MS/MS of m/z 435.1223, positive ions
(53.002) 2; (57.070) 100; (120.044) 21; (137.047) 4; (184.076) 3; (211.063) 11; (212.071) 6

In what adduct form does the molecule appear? [M+H]+
MolecularFormula: C20H22N2O7S
Fragment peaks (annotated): 120.044 C7H6NO+, 57.070 C4H9+
Neutral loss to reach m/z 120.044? C13H17NO6S
Predicted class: Benzoic acids and derivatives
Substructures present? carboxylic acid, ester, amide, aniline nitrogen, sulfonamide, benzene ring
Proposed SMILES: CC(C)(C)C(=O)Oc1ccc(S(=O)(=O)Nc2ccccc2C(=O)NCC(=O)O)cc1
What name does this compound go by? Sivelestat
Instrument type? Orbitrap ID-X
Which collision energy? 60% (normalized)
